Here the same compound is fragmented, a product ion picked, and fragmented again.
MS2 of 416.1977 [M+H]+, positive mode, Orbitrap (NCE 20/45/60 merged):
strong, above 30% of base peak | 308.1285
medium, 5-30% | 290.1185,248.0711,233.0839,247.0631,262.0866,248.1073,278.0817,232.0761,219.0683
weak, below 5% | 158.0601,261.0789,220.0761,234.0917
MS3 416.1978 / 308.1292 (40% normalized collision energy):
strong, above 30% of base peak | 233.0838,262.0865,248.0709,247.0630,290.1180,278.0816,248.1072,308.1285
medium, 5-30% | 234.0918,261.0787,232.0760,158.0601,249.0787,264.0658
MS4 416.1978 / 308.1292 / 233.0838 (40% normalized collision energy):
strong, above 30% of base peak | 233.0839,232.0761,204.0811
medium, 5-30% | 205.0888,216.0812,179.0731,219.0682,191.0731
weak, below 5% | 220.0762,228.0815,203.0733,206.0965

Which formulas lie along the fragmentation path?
C25H26N3O3+, minus C6H8N2 gives C19H18NO3+, minus C3H7O2 gives C16H11NO+
{"formula": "C25H25N3O3", "smiles": "CCOc1cc(C(Nc2cc(C)ccn2)c2ccc3cccnc3c2O)ccc1OC"}
